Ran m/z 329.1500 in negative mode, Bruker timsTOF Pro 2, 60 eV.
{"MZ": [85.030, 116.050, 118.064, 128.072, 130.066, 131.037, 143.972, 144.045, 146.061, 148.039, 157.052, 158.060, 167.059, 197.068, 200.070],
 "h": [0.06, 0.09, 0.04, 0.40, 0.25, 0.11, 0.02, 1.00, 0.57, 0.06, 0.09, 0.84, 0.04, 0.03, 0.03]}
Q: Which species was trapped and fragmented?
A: [M-H]-
Q: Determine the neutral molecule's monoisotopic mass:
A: 330.1580
Q: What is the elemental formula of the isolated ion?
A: C18H21N2O4-
Q: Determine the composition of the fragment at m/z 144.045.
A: C9H6NO-
Q: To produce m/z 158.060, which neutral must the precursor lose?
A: C8H13NO3
Q: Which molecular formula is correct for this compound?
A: C18H22N2O4
Q: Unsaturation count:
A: 9
Q: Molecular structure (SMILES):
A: CC1(C(=O)O)CCN(C(=O)CCC2Cc3ccccc3NC2=O)C1
Q: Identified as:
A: 3-methyl-1-[3-(2-oxo-1,2,3,4-tetrahydroquinolin-3-yl)propanoyl]pyrrolidine-3-carboxylic acid
